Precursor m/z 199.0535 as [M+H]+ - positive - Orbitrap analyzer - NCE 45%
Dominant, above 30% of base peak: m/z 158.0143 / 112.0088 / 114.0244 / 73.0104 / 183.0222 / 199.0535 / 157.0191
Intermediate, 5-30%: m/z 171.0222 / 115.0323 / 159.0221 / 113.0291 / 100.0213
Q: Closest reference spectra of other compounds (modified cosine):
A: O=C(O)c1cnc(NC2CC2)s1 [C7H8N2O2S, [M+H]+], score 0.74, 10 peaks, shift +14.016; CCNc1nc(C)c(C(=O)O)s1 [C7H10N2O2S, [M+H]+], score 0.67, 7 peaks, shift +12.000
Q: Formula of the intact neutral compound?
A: C8H10N2O2S
Q: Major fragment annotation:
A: 158.0143 C5H6N2O2S+; 114.0244 C4H6N2S+; 112.0088 C4H4N2S+
Q: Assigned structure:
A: Cc1nc(NC2CC2)sc1C(=O)O
